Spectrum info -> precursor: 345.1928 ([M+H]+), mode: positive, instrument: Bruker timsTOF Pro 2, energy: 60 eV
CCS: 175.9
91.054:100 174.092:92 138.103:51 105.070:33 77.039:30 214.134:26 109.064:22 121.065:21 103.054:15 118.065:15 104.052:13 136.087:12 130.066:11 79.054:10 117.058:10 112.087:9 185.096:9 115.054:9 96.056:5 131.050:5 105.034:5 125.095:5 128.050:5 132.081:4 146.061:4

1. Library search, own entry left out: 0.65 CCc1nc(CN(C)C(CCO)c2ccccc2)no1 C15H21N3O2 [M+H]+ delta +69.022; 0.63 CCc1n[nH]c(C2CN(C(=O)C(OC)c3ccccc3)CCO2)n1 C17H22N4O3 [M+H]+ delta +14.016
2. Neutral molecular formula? C18H24N4O3
3. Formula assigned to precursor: C18H25N4O3+
4. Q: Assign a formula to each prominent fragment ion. 174.092 C11H12NO+; 138.103 C7H12N3+; 121.065 C8H9O+; 109.064 C7H9O+; 105.070 C8H9+; 103.054 C8H7+; 91.054 C7H7+; 77.039 C6H5+
5. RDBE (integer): 9
6. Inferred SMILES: CCCc1n[nH]c(C2CN(C(=O)C(OC)c3ccccc3)CCO2)n1
